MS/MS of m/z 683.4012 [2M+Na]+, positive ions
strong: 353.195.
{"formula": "C18H26N4O2", "precursor_ion": "C36H52N8NaO4+", "fragments": "353.195 C18H26N4NaO2+", "rdbe": "8", "instrument": "Bruker timsTOF Pro 2", "collision_energy": "20 eV", "ccs": "258.7"}
